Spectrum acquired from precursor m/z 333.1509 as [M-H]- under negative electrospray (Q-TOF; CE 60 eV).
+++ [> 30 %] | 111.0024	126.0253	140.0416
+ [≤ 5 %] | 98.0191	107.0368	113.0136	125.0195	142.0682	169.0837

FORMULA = C15H22N6OS
SMILES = CCCc1nc(NC(=O)NCc2nnc3n2CCC3)sc1CC
